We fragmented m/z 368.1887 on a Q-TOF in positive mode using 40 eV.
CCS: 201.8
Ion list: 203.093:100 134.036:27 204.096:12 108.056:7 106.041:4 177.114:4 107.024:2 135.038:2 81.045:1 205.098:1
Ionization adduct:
[M+H]+
Determine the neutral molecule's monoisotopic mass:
367.1808
Chemical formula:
C20H22FN5O
What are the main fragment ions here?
203.093 C10H11N4O+, 177.114 C9H13N4+
Substructures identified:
urea; benzene ring; pyridine; aryl fluoride
Any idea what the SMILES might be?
CC(C)c1nnc2ccc(NC(=O)NC3CC(c4cccc(F)c4)C3)cn12
Chemical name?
1-[3-(propan-2-yl)-[1,2,4]triazolo[4,3-a]pyridin-6-yl]-3-[(1r,3r)-3-(3-fluorophenyl)cyclobutyl]urea
